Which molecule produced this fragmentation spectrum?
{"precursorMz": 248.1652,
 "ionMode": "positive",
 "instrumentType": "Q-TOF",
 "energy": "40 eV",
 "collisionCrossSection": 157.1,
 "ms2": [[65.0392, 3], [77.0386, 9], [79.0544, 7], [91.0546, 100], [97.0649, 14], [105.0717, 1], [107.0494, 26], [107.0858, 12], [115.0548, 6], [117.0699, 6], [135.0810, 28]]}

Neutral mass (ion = [M+H]+): 248.1652 - 1.0073 = 247.1579 Da.
Got 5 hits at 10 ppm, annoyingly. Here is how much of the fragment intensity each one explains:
C8H21N7S 0.0 ppm, 10%
C12H22FNO3 -1.8 ppm, 7%
C15H21NO2 +2.8 ppm, 99%
C10H22ClN5 +6.3 ppm, 26%
C8H18FN7O +9.1 ppm, 36%
C15H21NO2 accounts for the largest share of fragment intensity and is selected (+2.8 ppm, RDBE 6).
Sub-formulas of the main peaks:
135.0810 C9H11O+, loss of C6H11NO
117.0699 C9H9+, loss of C6H13NO2
115.0548 C9H7+, loss of C6H15NO2
107.0858 C8H11+, loss of C7H11NO2
107.0494 C7H7O+, loss of C8H15NO
97.0649 C6H9O+, loss of C9H13NO
91.0546 C7H7+, loss of C8H15NO2; benzyl/tropylium
79.0544 C6H7+, loss of C9H15NO2
77.0386 C6H5+, loss of C9H17NO2; phenyl
Possible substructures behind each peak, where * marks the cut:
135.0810 *Cc1ccccc1OCC
97.0649 *C(=O)C1CC1(C)C
91.0546 *Cc1ccccc1*
79.0544 *c1ccccc1*
Compound: O=C(NCc1ccccc1OCC)C1CC1(C)C; Formula: C15H21NO2
